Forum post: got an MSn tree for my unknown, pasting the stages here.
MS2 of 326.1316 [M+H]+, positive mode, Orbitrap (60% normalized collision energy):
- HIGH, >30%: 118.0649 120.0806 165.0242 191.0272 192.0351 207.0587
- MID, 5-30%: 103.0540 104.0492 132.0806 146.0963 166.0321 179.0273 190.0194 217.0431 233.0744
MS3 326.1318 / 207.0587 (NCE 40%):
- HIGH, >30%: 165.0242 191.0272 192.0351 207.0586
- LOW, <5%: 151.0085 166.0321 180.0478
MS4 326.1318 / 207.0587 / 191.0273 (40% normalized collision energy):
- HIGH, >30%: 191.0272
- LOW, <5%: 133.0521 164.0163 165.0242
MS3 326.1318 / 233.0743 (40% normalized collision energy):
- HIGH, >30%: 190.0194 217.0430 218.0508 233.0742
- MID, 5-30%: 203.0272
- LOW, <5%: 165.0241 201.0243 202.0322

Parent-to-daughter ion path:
C18H20N3OS+, minus C8H9N gives C10H11N2OS+, minus CH4 gives C9H7N2OS+
C18H20N3OS+, minus C6H7N gives C12H13N2OS+
FORMULA	C18H19N3OS
SMILES	COc1cccc2sc(N3CCN(c4ccccc4)CC3)nc12
NAME	4-methoxy-2-(4-phenylpiperazin-1-yl)-1,3-benzothiazole
